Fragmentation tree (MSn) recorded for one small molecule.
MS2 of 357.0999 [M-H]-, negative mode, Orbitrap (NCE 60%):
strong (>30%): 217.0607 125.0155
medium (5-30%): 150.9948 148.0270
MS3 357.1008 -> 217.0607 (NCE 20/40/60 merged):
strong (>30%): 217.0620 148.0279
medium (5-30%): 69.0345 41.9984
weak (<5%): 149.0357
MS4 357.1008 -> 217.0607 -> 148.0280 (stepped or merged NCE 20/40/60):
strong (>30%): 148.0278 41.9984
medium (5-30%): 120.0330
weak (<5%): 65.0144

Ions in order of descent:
C19H18ClN2O3- -(C8H9Cl)-> C11H9N2O3-
Empirical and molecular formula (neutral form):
C19H19ClN2O3
Inferred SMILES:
COc1ccc(NC(=O)Cc2ccc(Cl)cc2)cc1N1CCCC1=O
